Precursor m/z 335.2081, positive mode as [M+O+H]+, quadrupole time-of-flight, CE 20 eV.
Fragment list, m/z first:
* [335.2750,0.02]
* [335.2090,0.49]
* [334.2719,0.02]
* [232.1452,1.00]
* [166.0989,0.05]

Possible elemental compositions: C17H26N4O2 (+1.0 ppm), C14H27FN4O3 (-2.5 ppm), C15H31N2O3P (-4.2 ppm), C15H25F3N4 (+8.7 ppm), C17H31FO2S (+9.5 ppm); 14 CHNOPSFCl formulas within 10 ppm
Proposed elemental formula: C17H26N4O2
Annotate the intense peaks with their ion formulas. 232.1452 C13H18N3O+, 166.0989 C8H12N3O+
Name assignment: 2-{[(1R,2S)-2-(3-hydroxypyrrolidin-1-yl)cyclopentyl]amino}-N-[(pyridin-3-yl)methyl]acetamide
Propose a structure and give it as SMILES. C1CCC(NCC(=O)NCc2cccnc2)C1N1CCC(O)C1
